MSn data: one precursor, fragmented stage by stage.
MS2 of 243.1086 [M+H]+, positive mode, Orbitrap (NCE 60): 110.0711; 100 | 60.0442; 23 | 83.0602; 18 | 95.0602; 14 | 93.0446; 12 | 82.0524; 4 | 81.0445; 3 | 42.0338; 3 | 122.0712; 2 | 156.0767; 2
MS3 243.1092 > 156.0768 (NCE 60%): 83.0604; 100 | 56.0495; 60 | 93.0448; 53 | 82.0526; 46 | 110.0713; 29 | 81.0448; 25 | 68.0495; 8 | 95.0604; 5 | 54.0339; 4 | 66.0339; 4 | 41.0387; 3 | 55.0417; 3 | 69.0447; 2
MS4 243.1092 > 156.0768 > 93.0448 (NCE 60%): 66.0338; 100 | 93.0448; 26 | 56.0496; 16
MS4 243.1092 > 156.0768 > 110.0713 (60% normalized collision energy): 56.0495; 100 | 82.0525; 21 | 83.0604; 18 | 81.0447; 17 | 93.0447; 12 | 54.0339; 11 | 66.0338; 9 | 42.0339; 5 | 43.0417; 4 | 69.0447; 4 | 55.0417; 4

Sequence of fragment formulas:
C9H15N4O4+ -(C3H5NO2)-> C6H10N3O2+ -(CH5NO2)-> C5H5N2+
C9H15N4O4+ -(C3H5NO2)-> C6H10N3O2+ -(CH2O2)-> C5H8N3+
Formula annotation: C9H14N4O4. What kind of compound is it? Carboxylic acids and derivatives / Amino acids, peptides, and analogues. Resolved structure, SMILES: NC(CO)C(=O)NC(Cc1cnc[nH]1)C(=O)O. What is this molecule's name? Ser-His.
